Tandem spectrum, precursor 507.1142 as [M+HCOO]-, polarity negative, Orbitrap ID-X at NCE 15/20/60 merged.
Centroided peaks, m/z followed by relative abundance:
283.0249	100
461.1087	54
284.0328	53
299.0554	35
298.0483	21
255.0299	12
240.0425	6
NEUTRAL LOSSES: CH2O2 (formic acid from the adduct) to 461.1087
FORMULA: C22H22O11
NP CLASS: Shikimates and Phenylpropanoids / Isoflavonoids / Isoflavones
SMILES: COc1c(OC2OC(CO)C(O)C(O)C2O)cc2occ(-c3ccc(O)cc3)c(=O)c2c1O
NAME: Tectoridin
MAIN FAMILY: Iridaceae
